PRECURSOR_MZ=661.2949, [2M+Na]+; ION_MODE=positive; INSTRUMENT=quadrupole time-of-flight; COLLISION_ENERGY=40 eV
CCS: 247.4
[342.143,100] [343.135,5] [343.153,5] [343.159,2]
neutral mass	319.1532
formula	C16H21N3O4
